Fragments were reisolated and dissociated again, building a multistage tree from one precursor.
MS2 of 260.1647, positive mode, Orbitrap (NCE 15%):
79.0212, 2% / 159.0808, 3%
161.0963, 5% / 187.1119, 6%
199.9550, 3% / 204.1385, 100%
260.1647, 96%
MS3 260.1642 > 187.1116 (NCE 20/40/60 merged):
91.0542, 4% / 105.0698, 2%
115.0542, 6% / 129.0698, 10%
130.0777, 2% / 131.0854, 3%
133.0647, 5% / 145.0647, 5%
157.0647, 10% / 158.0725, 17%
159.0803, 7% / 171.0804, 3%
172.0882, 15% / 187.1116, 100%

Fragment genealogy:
C16H22NO2+ -(C3H7NO)-> C13H15O+
1. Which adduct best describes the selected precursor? [M+H]+
2. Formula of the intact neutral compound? C16H21NO2
3. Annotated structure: CCC(=O)NCCC1CCc2ccc3c(c21)CCO3
4. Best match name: Ramelteon
